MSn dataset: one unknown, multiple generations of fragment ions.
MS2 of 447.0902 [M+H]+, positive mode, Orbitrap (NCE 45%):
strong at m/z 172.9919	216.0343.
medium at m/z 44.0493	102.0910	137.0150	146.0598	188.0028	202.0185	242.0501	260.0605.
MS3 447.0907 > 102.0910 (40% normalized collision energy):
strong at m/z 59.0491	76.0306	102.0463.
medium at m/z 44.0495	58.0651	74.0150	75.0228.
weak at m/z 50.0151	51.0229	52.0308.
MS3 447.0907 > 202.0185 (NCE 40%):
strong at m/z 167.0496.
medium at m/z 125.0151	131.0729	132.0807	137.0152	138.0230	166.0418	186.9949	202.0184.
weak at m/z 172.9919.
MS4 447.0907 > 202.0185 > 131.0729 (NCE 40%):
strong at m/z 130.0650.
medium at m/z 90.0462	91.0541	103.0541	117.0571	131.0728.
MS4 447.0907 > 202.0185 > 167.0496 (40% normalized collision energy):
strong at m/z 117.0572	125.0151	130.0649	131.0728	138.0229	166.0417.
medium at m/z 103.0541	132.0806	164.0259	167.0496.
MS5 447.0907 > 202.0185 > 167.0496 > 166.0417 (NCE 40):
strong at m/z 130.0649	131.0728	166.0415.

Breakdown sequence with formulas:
C19H25Cl2N2O4S+ -(C14H13Cl2NO3S)-> C5H12NO+
C19H25Cl2N2O4S+ -(C10H15NO4S)-> C9H10Cl2N+ -(Cl2H)-> C9H9N+
C19H25Cl2N2O4S+ -(C10H15NO4S)-> C9H10Cl2N+ -(Cl)-> C9H10ClN+ -(H)-> C9H9ClN+
1. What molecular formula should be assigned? C19H24Cl2N2O4S
2. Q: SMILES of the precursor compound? CN(CCc1ccc(Cl)c(Cl)c1)CC(O)COc1ccc(NS(C)(=O)=O)cc1
